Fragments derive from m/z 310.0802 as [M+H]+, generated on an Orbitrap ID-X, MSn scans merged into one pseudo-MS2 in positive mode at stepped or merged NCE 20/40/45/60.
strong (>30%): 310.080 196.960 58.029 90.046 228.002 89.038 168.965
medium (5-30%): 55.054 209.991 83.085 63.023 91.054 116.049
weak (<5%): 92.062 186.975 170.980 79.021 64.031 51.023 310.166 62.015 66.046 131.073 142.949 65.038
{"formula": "C15H20BrNO", "fragments": "228.002 C9H11BrNO+; 196.960 C8H6BrO+; 90.046 C7H6+; 89.038 C7H5+; 58.029 C2H4NO+", "rdbe": "6", "smiles": "Cc1ccc(C(=O)N(C)C2CCCCC2)cc1Br", "name": "3-bromo-N-cyclohexyl-N,4-dimethylbenzamide"}
